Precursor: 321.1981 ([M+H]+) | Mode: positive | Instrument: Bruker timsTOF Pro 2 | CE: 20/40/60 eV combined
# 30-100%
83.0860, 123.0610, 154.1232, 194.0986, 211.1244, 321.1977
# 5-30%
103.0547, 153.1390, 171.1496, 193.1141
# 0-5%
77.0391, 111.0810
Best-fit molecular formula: C18H25FN2O2
What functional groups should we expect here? amide, benzene ring, aryl fluoride
SMILES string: CC(C(=O)NCCNC(=O)C1CCCCC1)c1cccc(F)c1
